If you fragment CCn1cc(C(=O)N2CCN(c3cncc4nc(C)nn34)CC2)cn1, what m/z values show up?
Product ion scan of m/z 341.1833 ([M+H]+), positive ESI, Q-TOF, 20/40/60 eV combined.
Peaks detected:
341.184 = 49 (C16H21N8O+) / 192.114 = 26 (C10H14N3O+)
164.082 = 10 (C8H10N3O+) / 123.056 = 100 (C6H7N2O+)
95.024 = 55 (C4H3N2O+)
